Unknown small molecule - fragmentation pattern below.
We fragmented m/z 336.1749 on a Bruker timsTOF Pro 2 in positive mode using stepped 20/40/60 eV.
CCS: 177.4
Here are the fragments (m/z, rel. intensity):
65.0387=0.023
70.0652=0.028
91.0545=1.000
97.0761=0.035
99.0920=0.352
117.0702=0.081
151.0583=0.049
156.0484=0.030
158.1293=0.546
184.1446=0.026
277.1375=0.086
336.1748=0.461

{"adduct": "[M+H]+", "formula": "C17H25N3O2S", "smiles": "CNC(=O)CN1CCN(C(=O)C(C)SCc2ccccc2)CC1"}
